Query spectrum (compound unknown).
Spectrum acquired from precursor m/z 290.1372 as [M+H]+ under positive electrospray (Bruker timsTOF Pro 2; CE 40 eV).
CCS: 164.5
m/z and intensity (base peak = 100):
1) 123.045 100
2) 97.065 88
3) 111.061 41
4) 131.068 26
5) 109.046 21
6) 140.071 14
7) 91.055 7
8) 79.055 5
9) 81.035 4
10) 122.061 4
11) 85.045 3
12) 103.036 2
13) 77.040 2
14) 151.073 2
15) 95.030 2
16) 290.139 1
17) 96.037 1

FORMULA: C14H18F3NO2
GROUPS: amide; furan; trifluoromethyl
SMILES: Cc1cc(C(=O)NC2CCCC(C(F)(F)F)C2)c(C)o1
